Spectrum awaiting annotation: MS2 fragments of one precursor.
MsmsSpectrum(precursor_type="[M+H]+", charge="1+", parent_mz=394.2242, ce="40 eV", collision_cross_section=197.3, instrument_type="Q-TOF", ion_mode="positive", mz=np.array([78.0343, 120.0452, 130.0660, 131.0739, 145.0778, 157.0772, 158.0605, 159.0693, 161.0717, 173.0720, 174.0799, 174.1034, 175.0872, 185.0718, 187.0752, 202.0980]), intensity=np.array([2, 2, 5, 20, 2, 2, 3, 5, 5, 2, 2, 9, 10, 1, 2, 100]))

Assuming [M+H]+, subtracting the adduct gives 394.2242 - 1.0073 = 393.2169 Da for the neutral.
Elemental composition C22H27N5O2 (+1.1 ppm, RDBE 12), picked from 44 formulas within 10 ppm.
Formulas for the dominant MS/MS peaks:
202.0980 C11H12N3O+, loss of C11H16N2O
175.0872 C10H11N2O+, loss of C12H17N3O
174.1034 C10H12N3+, loss of C12H16N2O2
161.0717 C9H9N2O+, loss of C13H19N3O
131.0739 C9H9N+, loss of C13H19N4O2
130.0660 C9H8N+, loss of C13H20N4O2
Fragment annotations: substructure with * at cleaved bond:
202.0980 *Cc1c(C)nn(C)c1Oc1cccnc1
175.0872 *Oc1cccc(N2CCN(*)CC2)c1
So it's C1CN(c2cccc(OC)c2)CCN1Cc1c(C)nn(C)c1Oc1cccnc1, which fits C22H27N5O2.
